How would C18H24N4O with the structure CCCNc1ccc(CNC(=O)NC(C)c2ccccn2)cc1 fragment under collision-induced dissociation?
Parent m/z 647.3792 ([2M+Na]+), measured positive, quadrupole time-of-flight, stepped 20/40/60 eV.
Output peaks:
145.0744  10
148.1126  6
170.0939  5
171.0537  3
335.1845  100
CCS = 263.8
